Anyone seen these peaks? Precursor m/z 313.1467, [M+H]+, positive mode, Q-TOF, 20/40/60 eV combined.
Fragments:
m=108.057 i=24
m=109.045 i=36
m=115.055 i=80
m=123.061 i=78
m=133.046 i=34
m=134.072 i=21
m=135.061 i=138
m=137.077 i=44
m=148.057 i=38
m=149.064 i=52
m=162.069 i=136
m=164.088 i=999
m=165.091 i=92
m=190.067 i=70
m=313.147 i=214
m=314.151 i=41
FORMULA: C17H17FN4O
SMILES: Cn1cc(-c2cc(CN3CCc4ccc(F)cc4C3)on2)cn1
